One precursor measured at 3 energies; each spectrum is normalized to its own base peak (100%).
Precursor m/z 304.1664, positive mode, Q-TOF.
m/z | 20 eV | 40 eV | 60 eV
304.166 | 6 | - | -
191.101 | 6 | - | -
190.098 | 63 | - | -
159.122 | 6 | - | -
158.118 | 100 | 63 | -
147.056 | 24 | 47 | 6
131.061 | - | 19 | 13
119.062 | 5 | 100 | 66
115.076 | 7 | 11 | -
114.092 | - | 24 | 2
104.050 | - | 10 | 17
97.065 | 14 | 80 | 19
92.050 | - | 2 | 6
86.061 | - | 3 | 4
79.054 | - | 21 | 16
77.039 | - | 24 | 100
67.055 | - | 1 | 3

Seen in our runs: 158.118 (C8H16NO2+) tops the low-energy scan, 77.039 (C6H5+) tops the high-energy scan.
1. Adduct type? [M+H]+
2. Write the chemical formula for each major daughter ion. 190.098 C10H12N3O+; 158.118 C8H16NO2+; 147.056 C8H7N2O+; 131.061 C8H7N2+; 119.062 C7H7N2+; 115.076 C6H11O2+; 114.092 C6H12NO+; 104.050 C7H6N+
3. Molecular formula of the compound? C16H21N3O3
4. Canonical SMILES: CN(Cc1nc(-c2ccccc2)no1)C1(CO)CCOCC1
